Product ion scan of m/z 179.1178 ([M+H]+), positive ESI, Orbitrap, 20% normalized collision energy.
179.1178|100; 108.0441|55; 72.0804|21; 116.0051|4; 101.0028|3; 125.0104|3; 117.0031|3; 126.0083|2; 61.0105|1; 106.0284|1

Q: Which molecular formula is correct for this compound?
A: C10H14N2O
Q: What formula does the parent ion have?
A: C10H15N2O+
Q: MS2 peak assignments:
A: 108.0441 C6H6NO+, 72.0804 C4H10N+
Q: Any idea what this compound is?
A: Nikethamide
Q: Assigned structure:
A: CCN(CC)C(=O)c1cccnc1
